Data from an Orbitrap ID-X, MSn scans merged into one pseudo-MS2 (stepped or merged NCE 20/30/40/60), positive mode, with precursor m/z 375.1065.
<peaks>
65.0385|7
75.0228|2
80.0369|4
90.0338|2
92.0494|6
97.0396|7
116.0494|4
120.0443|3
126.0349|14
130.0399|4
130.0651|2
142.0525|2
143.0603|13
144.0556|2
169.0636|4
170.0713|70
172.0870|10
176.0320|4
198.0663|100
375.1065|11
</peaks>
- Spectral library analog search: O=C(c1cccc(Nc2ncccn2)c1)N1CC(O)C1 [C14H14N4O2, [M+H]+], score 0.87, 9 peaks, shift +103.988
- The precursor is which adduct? [M+H]+
- Monoisotopic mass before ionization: 374.0991
- Which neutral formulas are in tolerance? C18H13F3N4O2 (+0.4 ppm), C8H19F5N6OS2 (+2.8 ppm), C15H20ClFN4O2S (+3.4 ppm), C23H18O3S (+4.2 ppm), C13H22ClF2N2O4P (+4.9 ppm); 73 CHNOPSFCl formulas within 5 ppm
- Deduce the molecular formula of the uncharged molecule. C18H13F3N4O2
- Fragmentation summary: 198.0663 C11H8N3O+; 170.0713 C10H8N3+; 126.0349 C6H5FNO+
- Functional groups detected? amide; aniline nitrogen; benzene ring; pyrimidine; aryl fluoride
- Structure, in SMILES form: c1ccnc(Nc2cccc(C(=O)Nc3ccc(OC(F)F)cc3F)c2)n1
